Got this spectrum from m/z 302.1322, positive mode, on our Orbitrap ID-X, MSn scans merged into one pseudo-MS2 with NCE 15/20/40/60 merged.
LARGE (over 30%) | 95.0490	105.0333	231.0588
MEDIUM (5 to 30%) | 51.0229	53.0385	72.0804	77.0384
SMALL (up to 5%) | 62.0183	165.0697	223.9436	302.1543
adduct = [M+H]+
formula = C16H19N3OS
groups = amide, tertiary amine, benzene ring, pyrrolidine, thiazole
smiles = c1ccc(C(=O)Nc2nc(C)c(CN3CCCC3)s2)cc1
